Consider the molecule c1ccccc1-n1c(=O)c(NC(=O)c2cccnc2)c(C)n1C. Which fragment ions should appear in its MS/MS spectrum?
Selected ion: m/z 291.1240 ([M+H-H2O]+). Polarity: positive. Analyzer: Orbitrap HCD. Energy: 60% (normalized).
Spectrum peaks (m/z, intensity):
- > 30 %: 56.0492,78.0333,96.0437,106.0283,131.0601
- 5–30 %: 65.0384,119.0600
